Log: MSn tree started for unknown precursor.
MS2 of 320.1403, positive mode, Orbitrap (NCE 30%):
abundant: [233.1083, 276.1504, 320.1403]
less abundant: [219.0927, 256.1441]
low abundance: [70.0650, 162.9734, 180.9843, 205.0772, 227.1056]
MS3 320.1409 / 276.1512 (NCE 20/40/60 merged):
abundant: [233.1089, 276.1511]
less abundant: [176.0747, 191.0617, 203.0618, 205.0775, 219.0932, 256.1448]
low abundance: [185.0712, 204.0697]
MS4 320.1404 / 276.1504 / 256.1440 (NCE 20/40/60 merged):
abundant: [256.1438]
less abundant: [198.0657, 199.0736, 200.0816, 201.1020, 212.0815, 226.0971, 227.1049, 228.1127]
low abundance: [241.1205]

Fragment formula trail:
C16H19FN3O3+, minus CO2 gives C15H19FN3O+, minus FH gives C15H18N3O+
{"adduct": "[M+H]+", "formula": "C16H18FN3O3", "class": "Quinolines and derivatives / Quinoline carboxylic acids", "name": "norfloxacin", "smiles": "CCn1cc(C(=O)O)c(=O)c2cc(F)c(N3CCNCC3)cc21"}
